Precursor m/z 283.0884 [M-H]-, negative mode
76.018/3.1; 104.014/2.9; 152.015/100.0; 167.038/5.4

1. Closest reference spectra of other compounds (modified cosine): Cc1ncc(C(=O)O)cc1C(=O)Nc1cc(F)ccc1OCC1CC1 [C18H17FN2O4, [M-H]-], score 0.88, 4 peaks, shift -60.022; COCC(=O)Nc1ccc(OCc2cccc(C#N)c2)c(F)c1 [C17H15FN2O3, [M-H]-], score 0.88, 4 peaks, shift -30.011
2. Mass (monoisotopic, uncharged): 284.0961
3. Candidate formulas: C16H13FN2O2 (-1.5 ppm), C17H17O2P (-3.3 ppm), C16H16N2OS (-9.4 ppm); 32 CHNOPSFCl formulas within 10 ppm
4. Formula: C16H13FN2O2
5. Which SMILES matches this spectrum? CC(=O)Nc1ccc(OCc2cccc(C#N)c2)c(F)c1
6. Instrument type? Bruker timsTOF Pro 2
7. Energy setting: 40 eV
8. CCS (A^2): 185.0
